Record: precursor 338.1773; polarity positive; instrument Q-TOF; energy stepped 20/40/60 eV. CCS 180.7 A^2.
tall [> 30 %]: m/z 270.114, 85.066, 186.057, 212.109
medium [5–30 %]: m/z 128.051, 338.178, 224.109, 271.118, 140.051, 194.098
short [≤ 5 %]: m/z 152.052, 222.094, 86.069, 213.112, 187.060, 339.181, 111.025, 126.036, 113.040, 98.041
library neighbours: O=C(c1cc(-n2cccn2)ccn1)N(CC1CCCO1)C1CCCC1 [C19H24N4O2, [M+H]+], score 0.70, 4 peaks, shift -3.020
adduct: [M+H]+
candidate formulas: C18H24FNO4 (+3.2 ppm), C16H26F3NOS (+3.9 ppm), C9H23F4N7S (+8.4 ppm), C15H26ClF2N3O (-9.6 ppm); 33 CHNOPSFCl formulas within 10 ppm
formula: C18H24FNO4
precursor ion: C18H25FNO4+
rdbe: 7
smiles: C1(COc2ccc(F)cc2NC(=O)COC2CCCC2)CCCO1
name: 2-(cyclopentyloxy)-N-{5-fluoro-2-[(oxolan-2-yl)methoxy]phenyl}acetamide
